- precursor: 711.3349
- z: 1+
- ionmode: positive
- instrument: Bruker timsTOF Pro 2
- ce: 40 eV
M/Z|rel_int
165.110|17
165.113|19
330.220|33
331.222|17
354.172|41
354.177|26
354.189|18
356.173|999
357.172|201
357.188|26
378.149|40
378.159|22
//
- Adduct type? [2M+H]+
- Molecular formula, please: C18H21N5O3
